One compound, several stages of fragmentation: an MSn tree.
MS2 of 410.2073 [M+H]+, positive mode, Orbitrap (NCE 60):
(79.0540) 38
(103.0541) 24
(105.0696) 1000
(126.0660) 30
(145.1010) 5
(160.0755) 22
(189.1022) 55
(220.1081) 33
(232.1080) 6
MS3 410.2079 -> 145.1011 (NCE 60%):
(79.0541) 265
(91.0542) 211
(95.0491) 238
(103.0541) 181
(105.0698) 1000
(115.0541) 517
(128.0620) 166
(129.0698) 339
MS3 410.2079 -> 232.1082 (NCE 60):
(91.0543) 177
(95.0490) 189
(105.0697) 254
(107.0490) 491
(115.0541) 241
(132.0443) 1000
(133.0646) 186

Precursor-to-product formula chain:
C23H28N3O4+ -(C12H15N3O4)-> C11H13+
C23H28N3O4+ -(C11H14O2)-> C12H14N3O2+
Which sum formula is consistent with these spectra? C23H27N3O4. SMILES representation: Cc1ccc(Cn2nc(CCCc3ccc(OC(C)(C)C(=O)O)cc3)[nH]c2=O)cc1.
